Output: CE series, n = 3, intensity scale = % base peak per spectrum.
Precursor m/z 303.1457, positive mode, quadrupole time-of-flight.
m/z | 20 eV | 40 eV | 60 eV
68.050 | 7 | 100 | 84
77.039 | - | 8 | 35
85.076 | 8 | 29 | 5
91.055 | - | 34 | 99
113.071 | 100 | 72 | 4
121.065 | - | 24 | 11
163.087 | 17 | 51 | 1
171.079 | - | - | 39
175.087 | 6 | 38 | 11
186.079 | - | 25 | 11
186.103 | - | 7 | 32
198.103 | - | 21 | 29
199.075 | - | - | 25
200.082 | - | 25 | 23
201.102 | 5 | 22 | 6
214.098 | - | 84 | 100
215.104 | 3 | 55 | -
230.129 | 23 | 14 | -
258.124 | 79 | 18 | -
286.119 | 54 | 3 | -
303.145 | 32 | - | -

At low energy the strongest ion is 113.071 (C5H9N2O+), but at high energy 214.098 (C12H12N3O+) outgrows it.
The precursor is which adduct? [M+H]+. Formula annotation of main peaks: 286.119 C15H16N3O3+, 258.124 C14H16N3O2+, 230.129 C13H16N3O+, 214.098 C12H12N3O+, 200.082 C11H10N3O+, 198.103 C12H12N3+, 186.103 C11H12N3+, 186.079 C11H10N2O+. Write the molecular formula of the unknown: C15H18N4O3. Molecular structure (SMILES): COc1cc(-c2noc(CNC3(C(N)=O)CC3)n2)ccc1C.
